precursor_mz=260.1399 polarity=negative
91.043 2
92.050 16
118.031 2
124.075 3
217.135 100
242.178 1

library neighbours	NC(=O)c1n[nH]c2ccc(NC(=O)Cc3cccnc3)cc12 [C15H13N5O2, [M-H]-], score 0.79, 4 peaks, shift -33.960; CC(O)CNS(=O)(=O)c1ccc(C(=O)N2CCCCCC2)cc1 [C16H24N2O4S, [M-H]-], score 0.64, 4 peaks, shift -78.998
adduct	[M-H]-
neutral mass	261.1477
formula	C14H19N3O2
fragments	217.135 C13H17N2O-; 92.050 C6H6N-
name	[3-(3-methylpiperidine-1-carbonyl)phenyl]urea
smiles	CC1CCCN(C(=O)c2cccc(NC(N)=O)c2)C1
instrument	Bruker timsTOF Pro 2
collision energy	40 eV
ccs	164.0
